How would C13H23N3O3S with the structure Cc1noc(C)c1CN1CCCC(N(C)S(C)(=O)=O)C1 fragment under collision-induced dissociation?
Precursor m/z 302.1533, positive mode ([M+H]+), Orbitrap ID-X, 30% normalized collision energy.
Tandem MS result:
193.1006  22 "C7H17N2O2S+"
165.0910  8
110.0597  100 "C6H8NO+"
84.0804  14 "C5H10N+"
68.0491  24 "C4H6N+"
62.0182  18
